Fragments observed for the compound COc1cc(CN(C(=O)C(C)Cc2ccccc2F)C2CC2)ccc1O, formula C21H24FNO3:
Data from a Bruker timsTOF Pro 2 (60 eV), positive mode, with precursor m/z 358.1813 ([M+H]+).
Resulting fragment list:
66.046 3
77.039 4
79.055 3
91.054 3
94.042 50
109.045 57
122.037 69
137.060 100
Collision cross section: 180.5
